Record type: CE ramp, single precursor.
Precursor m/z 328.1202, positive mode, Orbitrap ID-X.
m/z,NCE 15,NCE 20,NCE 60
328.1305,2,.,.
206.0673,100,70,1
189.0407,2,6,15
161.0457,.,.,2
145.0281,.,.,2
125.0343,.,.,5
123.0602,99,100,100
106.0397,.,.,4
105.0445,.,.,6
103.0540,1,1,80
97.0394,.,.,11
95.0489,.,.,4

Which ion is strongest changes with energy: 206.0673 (C8H8N5O2+) at the low end, 123.0602 (C8H8F+) at the high end.
Precursor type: [M+H]+. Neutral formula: C16H14FN5O2. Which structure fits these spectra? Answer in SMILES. C(C)(NC(=O)Cc1nnc(-c2cnccn2)o1)c1ccc(F)cc1. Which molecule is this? N-[1-(4-FLUOROPHENYL)ETHYL]-2-[5-(PYRAZIN-2-YL)-1,3,4-OXADIAZOL-2-YL]ACETAMIDE.
